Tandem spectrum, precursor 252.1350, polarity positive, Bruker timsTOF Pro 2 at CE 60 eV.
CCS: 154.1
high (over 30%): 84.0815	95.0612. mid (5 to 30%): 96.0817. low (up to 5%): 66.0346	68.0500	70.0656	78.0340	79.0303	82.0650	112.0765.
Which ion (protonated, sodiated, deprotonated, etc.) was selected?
[M+H]+
Neutral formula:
C12H17N3O3
Putative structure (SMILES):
Cc1ccnn1CC(=O)N1CCCC1(C)C(=O)O
